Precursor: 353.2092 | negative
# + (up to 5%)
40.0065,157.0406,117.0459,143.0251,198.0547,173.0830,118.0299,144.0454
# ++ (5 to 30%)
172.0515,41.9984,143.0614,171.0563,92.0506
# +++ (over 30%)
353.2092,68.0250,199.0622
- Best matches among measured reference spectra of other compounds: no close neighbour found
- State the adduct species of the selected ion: [M-H]-
- Formula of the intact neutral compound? C19H26N6O
- Top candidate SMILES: O=C(Nc1cccc(Cn2cncn2)c1)N1CCCC(N2CCCC2)C1
- MS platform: Orbitrap ID-X, MSn scans merged into one pseudo-MS2
- Collision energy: merged NCE 20/40/45/60
